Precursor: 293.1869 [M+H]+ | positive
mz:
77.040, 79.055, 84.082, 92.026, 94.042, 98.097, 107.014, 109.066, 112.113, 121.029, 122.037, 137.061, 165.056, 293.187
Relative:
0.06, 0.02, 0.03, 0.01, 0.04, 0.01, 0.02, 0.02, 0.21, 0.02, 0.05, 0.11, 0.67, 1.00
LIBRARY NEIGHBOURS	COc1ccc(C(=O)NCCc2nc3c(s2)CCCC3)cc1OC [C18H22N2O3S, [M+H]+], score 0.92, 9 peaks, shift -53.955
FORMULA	C16H24N2O3
FRAGMENTS	165.056 C9H9O3+, 137.061 C8H9O2+, 122.037 C7H6O2+, 112.113 C7H14N+, 94.042 C6H6O+, 84.082 C5H10N+, 77.040 C6H5+
SMILES	CCN1CCCC1CNC(=O)c1ccc(OC)c(OC)c1
INSTRUMENT	Bruker timsTOF Pro 2
COLLISION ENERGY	stepped 20/40/60 eV
CCS	172.3
